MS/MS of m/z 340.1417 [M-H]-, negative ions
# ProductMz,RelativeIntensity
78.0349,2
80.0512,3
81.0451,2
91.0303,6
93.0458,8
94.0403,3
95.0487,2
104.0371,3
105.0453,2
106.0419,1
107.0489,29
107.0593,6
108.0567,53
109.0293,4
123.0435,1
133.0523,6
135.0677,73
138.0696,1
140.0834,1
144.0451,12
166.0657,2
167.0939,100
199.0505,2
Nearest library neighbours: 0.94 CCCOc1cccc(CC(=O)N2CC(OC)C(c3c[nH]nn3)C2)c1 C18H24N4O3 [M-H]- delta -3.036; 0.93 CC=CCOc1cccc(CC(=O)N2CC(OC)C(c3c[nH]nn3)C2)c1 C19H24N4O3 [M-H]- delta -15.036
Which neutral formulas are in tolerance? C16H27Cl2F2N (+0.3 ppm), C17H19N5O3 (+0.5 ppm), C13H23F3N3O2P (+2.9 ppm), C16H24ClN3O3 (-4.8 ppm); 43 CHNOPSFCl formulas within 10 ppm
So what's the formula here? C17H19N5O3
Loss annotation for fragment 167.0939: C10H7NO2
Structure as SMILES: COC1CN(C(=O)CN2Cc3ccccc3C2=O)CC1c1c[nH]nn1
Which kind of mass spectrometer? Bruker timsTOF Pro 2
Which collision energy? 60 eV
Collision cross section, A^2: 178.9
